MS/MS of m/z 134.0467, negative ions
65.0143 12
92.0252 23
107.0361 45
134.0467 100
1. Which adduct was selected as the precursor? [M-H]-
2. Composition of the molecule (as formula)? C5H5N5
3. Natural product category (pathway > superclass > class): Alkaloids / Pseudoalkaloids
4. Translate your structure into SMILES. Nc1ncnc2nc[nH]c12
5. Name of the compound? adenine
6. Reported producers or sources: Homo sapiens, Escherichia coli and 5 more
7. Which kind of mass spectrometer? Orbitrap ID-X, MSn scans merged into one pseudo-MS2
8. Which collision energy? stepped or merged NCE 20/40/45/60
